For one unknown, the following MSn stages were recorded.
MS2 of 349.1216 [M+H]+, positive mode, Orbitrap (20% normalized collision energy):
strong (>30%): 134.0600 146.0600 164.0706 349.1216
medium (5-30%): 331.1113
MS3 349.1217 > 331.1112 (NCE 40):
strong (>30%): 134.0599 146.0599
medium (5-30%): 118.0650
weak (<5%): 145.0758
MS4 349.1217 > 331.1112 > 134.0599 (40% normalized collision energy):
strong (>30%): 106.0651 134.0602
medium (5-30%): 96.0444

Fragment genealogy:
C17H21N2O4S+ -(H2O)-> C17H19N2O3S+ -(C9H11NO2S)-> C8H8NO+
Formula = C17H20N2O4S
Smiles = Cc1ccc(C)c(S(=O)(=O)NCC(Cc2ccccn2)C(=O)O)c1
